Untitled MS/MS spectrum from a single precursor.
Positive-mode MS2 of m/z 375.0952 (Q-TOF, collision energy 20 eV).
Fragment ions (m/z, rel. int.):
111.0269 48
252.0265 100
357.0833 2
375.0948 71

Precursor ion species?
[M+H]+
Neutral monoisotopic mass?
374.0871
What's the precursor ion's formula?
C17H19N4O2S2+
Which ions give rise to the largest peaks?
252.0265 C10H10N3OS2+, 111.0269 C6H7S+
Composition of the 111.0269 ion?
C6H7S+
Neutral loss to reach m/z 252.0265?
C7H9NO
Which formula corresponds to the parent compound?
C17H18N4O2S2
DBE:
11
Functional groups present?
amide; methoxy; thioether; benzene ring; thiophene
Give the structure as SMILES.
COc1cccc(NC(=O)CSc2nncn2CCc2cccs2)c1
